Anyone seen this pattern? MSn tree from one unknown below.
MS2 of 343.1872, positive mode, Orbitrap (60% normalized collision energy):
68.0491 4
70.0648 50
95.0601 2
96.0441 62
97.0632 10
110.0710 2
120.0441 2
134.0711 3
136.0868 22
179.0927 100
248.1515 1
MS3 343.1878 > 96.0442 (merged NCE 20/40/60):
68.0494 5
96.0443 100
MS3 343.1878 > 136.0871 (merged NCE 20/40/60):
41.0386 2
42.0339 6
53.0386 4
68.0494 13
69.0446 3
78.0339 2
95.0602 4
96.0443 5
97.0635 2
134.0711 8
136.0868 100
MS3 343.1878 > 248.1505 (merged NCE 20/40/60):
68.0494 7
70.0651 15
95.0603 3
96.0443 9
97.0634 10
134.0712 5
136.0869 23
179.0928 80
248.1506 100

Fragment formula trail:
C17H23N6O2+ -(C12H17N5O)-> C5H6NO+
C17H23N6O2+ -(C10H13N3O2)-> C7H10N3+
C17H23N6O2+ -(C5H5NO)-> C12H18N5O+
Ion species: [M+H]+. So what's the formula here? C17H22N6O2. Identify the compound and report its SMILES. C1CC(NC(=O)N2CCC(Oc3ccncc3)C2)Cn2nc(C)nc21.
